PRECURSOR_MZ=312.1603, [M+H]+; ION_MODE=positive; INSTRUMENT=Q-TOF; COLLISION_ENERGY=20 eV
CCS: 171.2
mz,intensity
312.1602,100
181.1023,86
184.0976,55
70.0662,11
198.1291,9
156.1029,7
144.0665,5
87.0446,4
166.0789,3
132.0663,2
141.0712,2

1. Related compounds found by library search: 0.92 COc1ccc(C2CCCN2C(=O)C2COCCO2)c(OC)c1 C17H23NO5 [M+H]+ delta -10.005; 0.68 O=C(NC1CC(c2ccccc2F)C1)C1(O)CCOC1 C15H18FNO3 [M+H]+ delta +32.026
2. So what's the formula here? C19H21NO3
3. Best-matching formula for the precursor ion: C19H22NO3+
4. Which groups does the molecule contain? amide; benzene ring; pyrrolidine
5. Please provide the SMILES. O=C(C1COCCO1)N1CCCC1c1cccc2ccccc12
6. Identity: 1-(1,4-dioxane-2-carbonyl)-2-(naphthalen-1-yl)pyrrolidine
